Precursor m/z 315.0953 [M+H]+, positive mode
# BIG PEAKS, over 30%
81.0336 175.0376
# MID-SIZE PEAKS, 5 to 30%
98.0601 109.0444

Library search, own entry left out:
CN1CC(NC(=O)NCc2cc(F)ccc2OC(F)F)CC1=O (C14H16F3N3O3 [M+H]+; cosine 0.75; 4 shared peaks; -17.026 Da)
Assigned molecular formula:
C14H13F3N2O3
Fragment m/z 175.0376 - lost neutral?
C6H8N2O2
Canonical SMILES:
c1(CNC(=O)NCc2ccco2)ccc(OC(F)(F)F)cc1
MS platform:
Bruker timsTOF Pro 2
CE:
40 eV
CCS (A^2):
166.5
